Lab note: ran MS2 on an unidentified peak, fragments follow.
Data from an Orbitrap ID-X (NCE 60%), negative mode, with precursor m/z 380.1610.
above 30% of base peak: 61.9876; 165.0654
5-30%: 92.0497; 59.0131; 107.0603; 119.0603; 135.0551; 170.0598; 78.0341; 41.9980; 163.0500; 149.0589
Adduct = [M-H]-
Neutral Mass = 381.1689
Precursor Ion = C21H22N3O4-
Fragments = 170.0598 C11H8NO-, 165.0654 C8H9N2O2-, 135.0551 C7H7N2O-, 119.0603 C7H7N2-, 107.0603 C6H7N2-, 92.0497 C6H6N-, 78.0341 C5H4N-, 59.0131 C2H3O2-
Diagnostic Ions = 41.9980 = cyanate
Formula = C21H23N3O4
Rdbe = 12
Groups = amide; lactam; methoxy; benzene ring; pyridine; morpholine
Smiles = COc1ccc(C2C(C(=O)NCc3ccncc3)OCC(=O)N2C2CC2)cc1
